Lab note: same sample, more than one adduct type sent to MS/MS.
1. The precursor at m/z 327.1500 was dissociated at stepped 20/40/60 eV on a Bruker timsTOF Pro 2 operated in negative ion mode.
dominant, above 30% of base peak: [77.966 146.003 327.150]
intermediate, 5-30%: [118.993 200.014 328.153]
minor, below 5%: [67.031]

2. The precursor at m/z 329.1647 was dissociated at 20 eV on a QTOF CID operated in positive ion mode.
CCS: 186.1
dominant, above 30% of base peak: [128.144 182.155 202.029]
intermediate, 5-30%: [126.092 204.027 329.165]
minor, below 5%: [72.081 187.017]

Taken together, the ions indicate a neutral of 328.1573 from 327.1500 as [M-H]-, 328.1574 from 329.1647 as [M+H]+.
{"formula": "C14H24N4O3S", "fragments": "from the [M+H]+ precursor, 187.017 C6H7N2O3S+, 182.155 C11H20NO+, 128.144 C8H18N+, 126.092 C7H12NO+", "smiles": "CC(C)CCN(C(=O)CCn1cc(S(N)(=O)=O)cn1)C1CC1"}
